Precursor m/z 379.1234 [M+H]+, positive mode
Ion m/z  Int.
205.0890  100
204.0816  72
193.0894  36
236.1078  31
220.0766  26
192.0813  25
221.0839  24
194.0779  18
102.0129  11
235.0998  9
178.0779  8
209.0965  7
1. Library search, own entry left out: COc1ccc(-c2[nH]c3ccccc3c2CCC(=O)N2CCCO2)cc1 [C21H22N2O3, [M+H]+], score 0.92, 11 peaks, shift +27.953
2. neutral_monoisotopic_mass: 378.1150
3. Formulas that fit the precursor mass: C13H18N10S2 (+1.0 ppm), C20H18N4O2S (+2.8 ppm), C24H20ClFO (-6.7 ppm), C14H20ClF5N2O2 (+7.3 ppm), C10H19F4N6O3P (-8.2 ppm); 145 CHNOPSFCl formulas within 10 ppm
4. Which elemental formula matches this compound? C20H18N4O2S
5. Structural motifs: amide; methoxy; benzene ring; indole
6. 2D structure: COc1ccc(-c2[nH]c3ccccc3c2CCC(=O)Nc2nncs2)cc1
7. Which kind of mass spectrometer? Bruker timsTOF Pro 2
8. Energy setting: 60 eV
9. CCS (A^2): 185.9
